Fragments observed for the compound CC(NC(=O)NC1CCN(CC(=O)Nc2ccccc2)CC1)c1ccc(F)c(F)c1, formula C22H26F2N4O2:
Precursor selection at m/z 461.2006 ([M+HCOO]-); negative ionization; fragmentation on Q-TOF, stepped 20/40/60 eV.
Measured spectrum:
- Tall (> 30 %): 232.1461 [C13H18N3O-]; 415.1952 [C22H25F2N4O2-]
- Medium (5–30 %): 92.0508 [C6H6N-]
- Short (≤ 5 %): 113.0211 [C6H3F2-]
